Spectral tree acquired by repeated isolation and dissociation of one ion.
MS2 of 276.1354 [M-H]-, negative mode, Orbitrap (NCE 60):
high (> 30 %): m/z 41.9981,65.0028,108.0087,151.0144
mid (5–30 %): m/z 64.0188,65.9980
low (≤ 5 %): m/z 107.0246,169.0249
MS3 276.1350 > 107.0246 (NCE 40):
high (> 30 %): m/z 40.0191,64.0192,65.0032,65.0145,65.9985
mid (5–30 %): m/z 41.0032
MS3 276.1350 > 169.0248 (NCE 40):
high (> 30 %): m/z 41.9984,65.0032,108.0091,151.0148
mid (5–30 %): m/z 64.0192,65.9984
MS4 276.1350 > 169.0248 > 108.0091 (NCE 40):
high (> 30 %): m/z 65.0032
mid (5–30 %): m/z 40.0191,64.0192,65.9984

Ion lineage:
C14H18N3O3- -(C9H15NO2)-> C5H3N2O-
- Which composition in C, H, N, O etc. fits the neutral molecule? C14H19N3O3
- Structure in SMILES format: O=c1[nH]c(CC(=O)N2CC3CC(C)(C)C3C2)cc(=O)[nH]1
